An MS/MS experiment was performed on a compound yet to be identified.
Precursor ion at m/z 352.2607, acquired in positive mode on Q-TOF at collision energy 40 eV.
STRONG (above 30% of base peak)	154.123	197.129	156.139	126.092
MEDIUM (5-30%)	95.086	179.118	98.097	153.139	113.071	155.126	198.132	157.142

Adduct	[M+H]+
Formula	C19H33N3O3
Smiles	O=C1CCCCCN1CCCNC(=O)N1CCOCC2(CCCC2)C1
